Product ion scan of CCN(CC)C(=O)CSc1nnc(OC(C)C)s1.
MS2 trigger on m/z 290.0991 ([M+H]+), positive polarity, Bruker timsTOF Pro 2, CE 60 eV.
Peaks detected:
Low [up to 5%]: 74.9905 72.0444. Mid [5 to 30%]: 90.0375 102.9967 146.9692 87.0014 86.0969 174.9643 146.0628 73.0115. High [over 30%]: 71.0244 76.9518 118.0687 74.0966 72.0812.
